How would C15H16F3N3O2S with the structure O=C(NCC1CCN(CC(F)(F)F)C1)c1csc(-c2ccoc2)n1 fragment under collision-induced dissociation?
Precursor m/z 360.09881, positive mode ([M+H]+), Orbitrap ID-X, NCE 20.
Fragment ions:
152.06813 31 C6H9F3N+
164.06819 225 C7H9F3N+
166.08383 76 C7H11F3N+
180.01152 200 C8H6NO2S+
191.02739 119 C9H7N2OS+
193.04306 36 C9H9N2OS+
196.00627 41
249.06931 32 C12H13N2O2S+
261.06924 29 C13H13N2O2S+
342.08792 55 C15H15F3N3OS+
360.09851 999 C15H17F3N3O2S+
